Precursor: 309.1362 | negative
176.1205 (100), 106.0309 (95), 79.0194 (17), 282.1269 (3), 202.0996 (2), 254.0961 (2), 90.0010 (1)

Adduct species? [M-H]-
Monoisotopic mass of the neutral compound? 310.1430
Formula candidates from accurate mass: C10H18N10S (-0.6 ppm), C11H24Cl2N6 (-1.5 ppm), C17H18N4O2 (+1.6 ppm), C12H24FN2O4P (-7.4 ppm); 31 CHNOPSFCl formulas within 10 ppm
Which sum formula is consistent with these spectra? C17H18N4O2
SMILES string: Cc1oc(C#N)cc1C(=O)Nc1ncc2c(n1)CCC(C)(C)C2
Which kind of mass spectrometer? Bruker timsTOF Pro 2
Which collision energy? 40 eV
Collision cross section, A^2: 185.1
